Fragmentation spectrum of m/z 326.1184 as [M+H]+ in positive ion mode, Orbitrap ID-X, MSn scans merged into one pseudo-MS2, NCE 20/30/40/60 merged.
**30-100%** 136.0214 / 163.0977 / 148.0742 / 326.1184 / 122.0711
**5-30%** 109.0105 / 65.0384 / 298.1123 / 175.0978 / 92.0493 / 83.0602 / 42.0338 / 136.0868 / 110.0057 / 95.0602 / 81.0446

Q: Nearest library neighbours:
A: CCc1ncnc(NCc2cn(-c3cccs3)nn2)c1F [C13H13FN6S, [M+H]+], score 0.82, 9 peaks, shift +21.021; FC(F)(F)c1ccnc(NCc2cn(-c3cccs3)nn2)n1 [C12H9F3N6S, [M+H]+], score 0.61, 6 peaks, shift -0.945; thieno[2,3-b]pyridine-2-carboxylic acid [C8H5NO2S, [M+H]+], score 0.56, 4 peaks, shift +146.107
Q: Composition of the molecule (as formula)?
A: C15H15N7S
Q: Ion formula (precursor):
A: C15H16N7S+
Q: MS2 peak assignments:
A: 175.0978 C9H11N4+; 163.0977 C8H11N4+; 148.0742 C7H8N4+
Q: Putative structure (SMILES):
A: Cc1cc(NCc2cn(-c3cccs3)nn2)n2nc(C)cc2n1
